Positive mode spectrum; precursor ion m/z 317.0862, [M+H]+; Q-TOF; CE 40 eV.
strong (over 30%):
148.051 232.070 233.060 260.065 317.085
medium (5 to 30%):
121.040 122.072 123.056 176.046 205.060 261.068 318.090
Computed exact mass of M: 316.0783
Ion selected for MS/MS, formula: C12H12F3N4O3+
Assign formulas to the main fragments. 176.046 C8H6N3O2+, 148.051 C7H6N3O+
Which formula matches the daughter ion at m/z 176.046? C8H6N3O2+
Going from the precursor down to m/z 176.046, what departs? C4H6F3NO
Empirical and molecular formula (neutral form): C12H11F3N4O3
From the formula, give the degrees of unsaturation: 8
Which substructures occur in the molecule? amide, pyridine, pyrimidine, trifluoromethyl
Connectivity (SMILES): Cn1c(=O)c2cc(NC(=O)CC(F)(F)F)cnc2n(C)c1=O
Compound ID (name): N-{1,3-dimethyl-2,4-dioxo-1H,2H,3H,4H-pyrido[2,3-d]pyrimidin-6-yl}-3,3,3-trifluoropropanamide
